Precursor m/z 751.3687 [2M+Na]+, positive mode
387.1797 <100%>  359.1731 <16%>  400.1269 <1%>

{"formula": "C21H24N4O2", "precursor_ion": "C42H48N8NaO4+", "fragments": "387.1797 C21H24N4NaO2+, 359.1731 C21H24N2NaO2+", "smiles": "C#CCCC1(CCC(=O)Nc2ccc3c(c2)CCC(=O)N3CC2CC2)N=N1", "instrument": "Bruker timsTOF Pro 2", "collision_energy": "20 eV", "ccs": "274.6"}
